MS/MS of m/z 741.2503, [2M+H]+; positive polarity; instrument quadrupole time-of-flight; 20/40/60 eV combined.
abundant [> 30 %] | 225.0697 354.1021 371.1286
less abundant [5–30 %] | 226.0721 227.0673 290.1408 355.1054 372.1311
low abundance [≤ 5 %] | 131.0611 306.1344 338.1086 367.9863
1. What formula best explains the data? C17H18N6O2S
2. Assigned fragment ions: 371.1286 C17H19N6O2S+, 354.1021 C17H16N5O2S+, 338.1086 C17H16N5OS+, 290.1408 C17H16N5+
3. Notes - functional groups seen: aniline nitrogen; sulfonamide; benzene ring
4. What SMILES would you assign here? C(c1nnnn1-c1ccccc1)N1c2ccc(S(N)(=O)=O)cc2CC1C
5. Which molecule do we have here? 2-methyl-1-[(1-phenyl-1H-1,2,3,4-tetrazol-5-yl)methyl]-2,3-dihydro-1H-indole-5-sulfonamide
